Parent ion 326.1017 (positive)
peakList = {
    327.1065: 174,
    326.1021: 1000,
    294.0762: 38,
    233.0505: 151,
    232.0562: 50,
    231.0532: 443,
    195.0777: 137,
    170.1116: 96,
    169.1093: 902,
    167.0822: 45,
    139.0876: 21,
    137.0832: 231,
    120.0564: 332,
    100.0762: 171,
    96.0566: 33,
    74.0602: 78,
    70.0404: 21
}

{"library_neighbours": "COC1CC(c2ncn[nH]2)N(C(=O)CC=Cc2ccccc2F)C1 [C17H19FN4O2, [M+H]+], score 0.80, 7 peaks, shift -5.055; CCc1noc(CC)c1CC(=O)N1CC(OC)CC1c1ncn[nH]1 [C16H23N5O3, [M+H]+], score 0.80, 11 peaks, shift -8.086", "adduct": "[M+H]+", "candidate_formulas": "C13H16ClN5O3 (+0.8 ppm), C11H18ClF2N5S (+1.5 ppm), C13H15F4NO4 (+2.2 ppm), C15H16FNO6 (-5.4 ppm); 60 CHNOPSFCl formulas within 10 ppm", "formula": "C13H16ClN5O3", "smiles": "COC1CC(c2ncn[nH]2)N(C(=O)Cc2c(C)noc2Cl)C1", "instrument": "Bruker timsTOF Pro 2", "collision_energy": "20 eV", "ccs": "170.4"}
